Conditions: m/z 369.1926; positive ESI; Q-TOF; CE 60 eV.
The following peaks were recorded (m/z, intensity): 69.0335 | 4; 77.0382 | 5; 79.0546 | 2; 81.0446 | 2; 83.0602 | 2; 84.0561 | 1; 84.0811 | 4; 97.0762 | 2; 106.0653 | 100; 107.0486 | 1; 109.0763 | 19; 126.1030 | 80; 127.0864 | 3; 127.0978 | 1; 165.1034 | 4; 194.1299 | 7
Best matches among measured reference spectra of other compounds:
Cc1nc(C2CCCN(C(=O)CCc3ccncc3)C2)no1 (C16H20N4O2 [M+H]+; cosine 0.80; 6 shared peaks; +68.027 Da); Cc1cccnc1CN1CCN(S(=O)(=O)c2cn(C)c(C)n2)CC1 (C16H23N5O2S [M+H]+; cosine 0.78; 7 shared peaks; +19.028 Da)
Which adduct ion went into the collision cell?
[M+H]+
exact_mass_neutral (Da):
368.1848
What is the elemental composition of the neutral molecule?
C20H24N4O3
PRECURSOR_FORMULA:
C20H25N4O3+
Label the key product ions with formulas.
126.1030 C6H12N3+, 109.0763 C6H9N2+, 106.0653 C7H8N+
Hydrogen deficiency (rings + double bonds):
11
Can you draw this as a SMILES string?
CC(=O)Nc1ccc(CC(=O)N2CCCC(c3noc(C4CC4)n3)C2)cc1
